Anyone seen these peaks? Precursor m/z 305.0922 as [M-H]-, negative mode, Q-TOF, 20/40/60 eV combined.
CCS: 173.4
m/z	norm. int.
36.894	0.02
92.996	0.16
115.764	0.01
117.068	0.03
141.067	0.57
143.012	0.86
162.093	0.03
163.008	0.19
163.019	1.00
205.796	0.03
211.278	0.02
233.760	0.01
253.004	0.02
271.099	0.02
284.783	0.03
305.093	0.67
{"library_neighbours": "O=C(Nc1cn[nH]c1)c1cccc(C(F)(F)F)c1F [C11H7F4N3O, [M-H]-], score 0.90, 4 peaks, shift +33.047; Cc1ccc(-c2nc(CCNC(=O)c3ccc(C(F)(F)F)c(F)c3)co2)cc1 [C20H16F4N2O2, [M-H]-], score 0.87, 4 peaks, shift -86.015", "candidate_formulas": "C13H15ClN6O (-0.4 ppm), C13H14F4N2O2 (+1.1 ppm), C13H20ClFN2OS (+8.4 ppm); 52 CHNOPSFCl formulas within 10 ppm", "formula": "C13H14F4N2O2", "fragments": "143.012 C7H2F3-; 141.067 C6H9N2O2-", "smiles": "CC(C)(CNC(=O)c1cc(C(F)(F)F)ccc1F)C(N)=O", "name": "3-{[2-fluoro-5-(trifluoromethyl)phenyl]formamido}-2,2-dimethylpropanamide"}
